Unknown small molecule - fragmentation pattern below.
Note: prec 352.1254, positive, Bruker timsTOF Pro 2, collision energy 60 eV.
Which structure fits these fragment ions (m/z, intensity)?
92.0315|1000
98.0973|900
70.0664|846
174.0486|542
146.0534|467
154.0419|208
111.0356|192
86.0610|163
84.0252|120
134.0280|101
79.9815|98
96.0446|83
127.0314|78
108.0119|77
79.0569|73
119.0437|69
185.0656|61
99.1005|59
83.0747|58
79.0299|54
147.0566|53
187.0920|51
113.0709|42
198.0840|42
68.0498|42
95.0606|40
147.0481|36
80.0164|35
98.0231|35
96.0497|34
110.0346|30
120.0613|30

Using [M+H]+, the arithmetic 352.1254 - 1.0073 gives 351.1181 Da for M.
formula_candidates=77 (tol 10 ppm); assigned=C12H19F2N5O3S; error=+1.3 ppm; rdbe=5
Top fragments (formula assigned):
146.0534 C5H6F2N3+, loss of C7H14N2O3S
113.0709 C5H9N2O+, loss of C7H11F2N3O2S
111.0356 C5H4FN2+, loss of C7H16FN3O3S
96.0446 C5H6NO+, loss of C7H14F2N4O2S
86.0610 C4H8NO+, loss of C8H12F2N4O2S
79.9815 H2NO2S+, loss of C12H18F2N4O
70.0664 C4H8N+, loss of C8H12F2N4O3S; pyrrolinium (proline/pyrrolidine immonium)
Substructures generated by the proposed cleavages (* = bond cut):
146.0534 *Nc1cnn(CC(F)F)c1
113.0709 *NC(=O)N1CCC(*)C1
96.0446 *C(=O)N1CCC(*)C1
79.9815 *NS(*)(=O)=O
Hence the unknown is CCNS(=O)(=O)C1CCN(C(=O)Nc2cnn(CC(F)F)c2)C1, corresponding to C12H19F2N5O3S.
